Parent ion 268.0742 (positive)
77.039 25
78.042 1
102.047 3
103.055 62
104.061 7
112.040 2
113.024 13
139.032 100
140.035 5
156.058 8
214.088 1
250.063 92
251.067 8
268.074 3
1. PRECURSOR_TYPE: [M+H]+
2. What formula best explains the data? C13H14ClNO3
3. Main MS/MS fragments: 250.063 C13H13ClNO2+; 139.032 C8H8Cl+; 103.055 C8H7+
4. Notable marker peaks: 77.039 = phenyl
5. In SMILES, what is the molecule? O=C(O)C1CC1C(=O)NCCc1ccccc1Cl
6. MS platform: Bruker timsTOF Pro 2
7. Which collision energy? 20/40/60 eV combined
